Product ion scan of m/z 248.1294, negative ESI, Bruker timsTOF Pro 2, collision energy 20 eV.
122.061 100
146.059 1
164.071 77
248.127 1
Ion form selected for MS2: [M-H]-
If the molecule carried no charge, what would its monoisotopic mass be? 249.1365
Neutral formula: C14H19NO3
Structure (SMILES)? Cc1cccc(NC(=O)CC2(O)CCCC2)c1O
